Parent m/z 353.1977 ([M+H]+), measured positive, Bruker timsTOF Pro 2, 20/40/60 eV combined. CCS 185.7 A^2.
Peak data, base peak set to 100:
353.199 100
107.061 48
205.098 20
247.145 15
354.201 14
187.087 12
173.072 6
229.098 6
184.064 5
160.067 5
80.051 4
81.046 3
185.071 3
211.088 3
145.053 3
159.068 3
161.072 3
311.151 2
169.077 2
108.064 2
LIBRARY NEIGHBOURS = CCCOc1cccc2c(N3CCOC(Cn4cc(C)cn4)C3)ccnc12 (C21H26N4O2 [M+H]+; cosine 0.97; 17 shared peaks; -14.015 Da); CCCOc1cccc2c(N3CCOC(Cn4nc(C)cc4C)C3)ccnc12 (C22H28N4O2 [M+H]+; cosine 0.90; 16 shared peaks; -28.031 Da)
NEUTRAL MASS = 352.1899
FORMULA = C20H24N4O2
RDBE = 11
SMILES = c1cc(N2CCOC(Cn3cccn3)C2)c2cccc(OCCC)c2n1
